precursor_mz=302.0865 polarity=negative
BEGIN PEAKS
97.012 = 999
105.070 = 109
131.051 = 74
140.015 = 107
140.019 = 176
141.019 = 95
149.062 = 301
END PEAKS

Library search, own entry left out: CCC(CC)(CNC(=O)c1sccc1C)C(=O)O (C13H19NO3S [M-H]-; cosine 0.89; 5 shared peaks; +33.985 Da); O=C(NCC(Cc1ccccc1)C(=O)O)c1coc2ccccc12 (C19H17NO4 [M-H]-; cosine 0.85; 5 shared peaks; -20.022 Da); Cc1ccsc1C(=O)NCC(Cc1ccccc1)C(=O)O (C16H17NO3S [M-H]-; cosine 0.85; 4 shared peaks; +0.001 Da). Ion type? [M-H]-. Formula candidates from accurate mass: C16H17NO3S (+2.8 ppm), C14H19F2NS2 (+3.6 ppm), C8H21N3O5S2 (+5.0 ppm), C8H22ClN5OS2 (-5.5 ppm), C10H20Cl2FN3O2 (+7.0 ppm); 44 CHNOPSFCl formulas within 10 ppm. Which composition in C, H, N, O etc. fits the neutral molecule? C16H17NO3S. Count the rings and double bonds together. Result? 9. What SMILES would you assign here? Cc1ccc(C(=O)NCC(Cc2ccccc2)C(=O)O)s1. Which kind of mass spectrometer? Bruker timsTOF Pro 2. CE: 40 eV. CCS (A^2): 178.1.
